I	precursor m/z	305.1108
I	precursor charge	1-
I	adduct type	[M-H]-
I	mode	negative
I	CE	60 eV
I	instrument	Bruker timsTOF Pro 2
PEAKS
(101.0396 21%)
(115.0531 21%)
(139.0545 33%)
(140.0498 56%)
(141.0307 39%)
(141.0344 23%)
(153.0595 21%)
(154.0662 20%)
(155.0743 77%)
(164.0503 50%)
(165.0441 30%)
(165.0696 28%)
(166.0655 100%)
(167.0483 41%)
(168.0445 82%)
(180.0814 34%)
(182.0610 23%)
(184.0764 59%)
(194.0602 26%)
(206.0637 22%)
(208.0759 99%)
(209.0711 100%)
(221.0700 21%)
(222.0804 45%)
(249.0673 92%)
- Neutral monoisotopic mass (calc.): 306.1180
- State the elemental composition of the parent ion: C16H15F2N2O2-
- Write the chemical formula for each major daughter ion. 168.0445 C11H6NO-; 166.0655 C12H8N-; 140.0498 C10H6N-
- Annotate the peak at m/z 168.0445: C11H6NO-
- How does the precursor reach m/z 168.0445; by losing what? C5H9F2NO
- MolecularFormula: C16H16F2N2O2
- What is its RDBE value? 9
- What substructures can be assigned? amide; benzene ring; pyridine
- Connectivity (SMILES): Cc1[nH]c(=O)c(C(=O)N(C)CC(F)F)cc1-c1ccccc1
- Record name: N-(2,2-difluoroethyl)-N,6-dimethyl-2-oxo-5-phenyl-1,2-dihydropyridine-3-carboxamide
